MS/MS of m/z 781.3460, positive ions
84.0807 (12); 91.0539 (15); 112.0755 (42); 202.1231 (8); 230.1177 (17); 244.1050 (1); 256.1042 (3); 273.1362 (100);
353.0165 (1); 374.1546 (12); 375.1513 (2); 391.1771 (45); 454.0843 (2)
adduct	[2M+H]+
formula	C22H22N4O3
smiles	NC(=O)c1ccc(-c2noc(C3CCCN(C(=O)Cc4ccccc4)C3)n2)cc1
name	4-{5-[1-(2-phenylacetyl)piperidin-3-yl]-1,2,4-oxadiazol-3-yl}benzamide
instrument	Bruker timsTOF Pro 2
collision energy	60 eV
ccs	265.4
